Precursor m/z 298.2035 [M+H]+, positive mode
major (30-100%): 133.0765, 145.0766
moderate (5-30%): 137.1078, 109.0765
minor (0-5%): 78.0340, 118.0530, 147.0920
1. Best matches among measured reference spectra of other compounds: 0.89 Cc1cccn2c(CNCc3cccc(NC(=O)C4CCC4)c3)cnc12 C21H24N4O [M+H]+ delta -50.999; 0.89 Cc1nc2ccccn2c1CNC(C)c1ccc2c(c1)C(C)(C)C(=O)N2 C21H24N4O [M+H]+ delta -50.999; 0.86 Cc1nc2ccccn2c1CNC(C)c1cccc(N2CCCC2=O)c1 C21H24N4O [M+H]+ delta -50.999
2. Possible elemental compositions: C14H24FN5O (-0.9 ppm), C17H23N5 (+3.0 ppm), C16H28ClN3 (-3.2 ppm), C13H28FNO5 (+3.6 ppm), C9H27N7O2S (+5.1 ppm); 11 CHNOPSFCl formulas within 10 ppm
3. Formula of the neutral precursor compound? C17H23N5
4. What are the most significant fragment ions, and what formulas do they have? 145.0766 C9H9N2+, 137.1078 C8H13N2+, 133.0765 C8H9N2+, 109.0765 C6H9N2+, 78.0340 C5H4N+
5. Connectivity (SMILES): CCn1nc(C)c(CNCc2c(C)nc3ccccn23)c1C
6. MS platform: Bruker timsTOF Pro 2
7. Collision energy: 40 eV
8. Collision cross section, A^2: 169.9
